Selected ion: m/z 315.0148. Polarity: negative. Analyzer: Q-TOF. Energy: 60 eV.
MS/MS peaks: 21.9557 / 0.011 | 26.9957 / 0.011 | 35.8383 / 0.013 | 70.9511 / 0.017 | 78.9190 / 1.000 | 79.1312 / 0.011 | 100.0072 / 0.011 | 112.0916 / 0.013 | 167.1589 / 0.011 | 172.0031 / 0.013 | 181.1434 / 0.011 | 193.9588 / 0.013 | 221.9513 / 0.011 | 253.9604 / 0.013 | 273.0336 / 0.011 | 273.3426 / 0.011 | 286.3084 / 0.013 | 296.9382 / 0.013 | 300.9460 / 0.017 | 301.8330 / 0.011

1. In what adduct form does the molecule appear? [M-H]-
2. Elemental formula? C12H14BrFN2O2
3. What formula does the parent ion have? C12H13BrFN2O2-
4. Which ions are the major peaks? 78.9190 Br-
5. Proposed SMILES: O=C(NCc1cc(F)cc(Br)c1)C1COCCN1
